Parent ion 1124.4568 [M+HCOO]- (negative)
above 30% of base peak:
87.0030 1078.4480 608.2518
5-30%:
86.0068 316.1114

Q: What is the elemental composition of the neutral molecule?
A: C57H70ClN7O10S
Q: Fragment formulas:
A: 1078.4480 C57H69ClN7O10S-
Q: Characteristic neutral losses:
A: CH2O2 (formic acid from the adduct) to 1078.4480
Q: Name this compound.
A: MZP-55
Q: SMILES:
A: CC(=O)N1c2ccc(-c3ccc(C(=O)NCCOCCOCCOCCOCC(=O)NC(C(=O)N4CC(O)CC4C(=O)NCc4ccc(-c5scnc5C)cc4)C(C)(C)C)cc3)cc2C(Nc2ccc(Cl)cc2)CC1C
Q: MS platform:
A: Orbitrap ID-X
Q: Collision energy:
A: 15% (normalized)
